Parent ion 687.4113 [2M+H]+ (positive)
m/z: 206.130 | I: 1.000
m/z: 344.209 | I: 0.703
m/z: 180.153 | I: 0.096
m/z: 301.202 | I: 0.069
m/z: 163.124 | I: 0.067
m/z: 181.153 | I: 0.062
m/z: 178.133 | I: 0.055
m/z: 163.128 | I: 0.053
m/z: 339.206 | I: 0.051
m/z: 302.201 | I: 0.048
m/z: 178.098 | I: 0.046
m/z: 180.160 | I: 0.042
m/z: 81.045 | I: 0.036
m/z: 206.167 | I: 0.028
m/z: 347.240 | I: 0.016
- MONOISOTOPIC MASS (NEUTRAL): 343.2008
- Which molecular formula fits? C18H25N5O2
- What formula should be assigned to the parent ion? C36H51N10O4+
- Structure, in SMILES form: C1CN(C(=O)Nc2c(C)noc2C2CC2)CCC1c1cnn(CC)c1
- Which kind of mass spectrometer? Bruker timsTOF Pro 2
- Energy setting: 40 eV
- Collision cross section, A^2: 270.8
